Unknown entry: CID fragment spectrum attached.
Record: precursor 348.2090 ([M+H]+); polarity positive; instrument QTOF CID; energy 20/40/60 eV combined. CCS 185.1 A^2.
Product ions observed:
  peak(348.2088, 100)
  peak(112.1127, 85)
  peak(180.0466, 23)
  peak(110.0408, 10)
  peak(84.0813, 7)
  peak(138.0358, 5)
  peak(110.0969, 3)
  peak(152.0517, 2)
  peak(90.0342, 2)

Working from [M+H]+: M = 348.2090 - 1.0073 = 347.2017 Da.
formula_candidates=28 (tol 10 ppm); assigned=C19H26FN3O2; error=+2.4 ppm; rdbe=8
Fragment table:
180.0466 C9H7FNO2+, loss of C10H20N2
138.0358 C7H5FNO+, loss of C12H22N2O
112.1127 C7H14N+, loss of C12H13FN2O2
110.0408 C6H5FN+, loss of C13H22N2O2
84.0813 C5H10N+, loss of C14H17FN2O2; tetrahydropyridinium (piperidine type)
We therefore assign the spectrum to CCN1CCC(N(C(=O)c2ccc(F)c(NC(C)=O)c2)C2CC2)CC1, a compound of formula C19H26FN3O2.
